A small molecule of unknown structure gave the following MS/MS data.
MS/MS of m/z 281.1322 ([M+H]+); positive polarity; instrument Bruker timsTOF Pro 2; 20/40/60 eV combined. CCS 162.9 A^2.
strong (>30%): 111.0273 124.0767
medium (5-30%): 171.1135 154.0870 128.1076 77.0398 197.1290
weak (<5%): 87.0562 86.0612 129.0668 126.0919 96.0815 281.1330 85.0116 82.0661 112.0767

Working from [M+H]+: M = 281.1322 - 1.0073 = 280.1249 Da.
Within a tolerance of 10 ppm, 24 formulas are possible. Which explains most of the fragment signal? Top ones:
C7H20N8S2 -1.1 ppm, 72%
C14H20N2O2S +1.3 ppm, 100%
C11H21FN2O3S -2.7 ppm, 100%
C7H17FN8OS +6.8 ppm, 98%
Candidate C14H20N2O2S preferred (+1.3 ppm, RDBE 6); candidates such as C11H21FN2O3S achieve the same coverage only with more heteroatom kinds.
Annotated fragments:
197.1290 C10H17N2O2+, loss of C4H4S
171.1135 C8H15N2O2+, loss of C6H6S
154.0870 C8H12NO2+, loss of C6H9NS
128.1076 C7H14NO+, loss of C7H7NOS
124.0767 C7H10NO+, loss of C7H11NOS
111.0273 C6H7S+, loss of C8H14N2O2
87.0562 C3H7N2O+, loss of C11H14OS
86.0612 C4H8NO+, loss of C10H13NOS
77.0398 C6H5+, loss of C8H16N2O2S
Structural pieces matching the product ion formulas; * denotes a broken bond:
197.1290 *C(C)NC(=O)N1CCOCC1C1CC1
171.1135 *NC(=O)N1CCOCC1C1CC1
154.0870 *C(=O)N1CCOCC1C1CC1
128.1076 *N1CCOCC1C1CC1
What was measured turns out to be CC(NC(=O)N1CCOCC1C1CC1)c1cccs1, i.e. C14H20N2O2S.
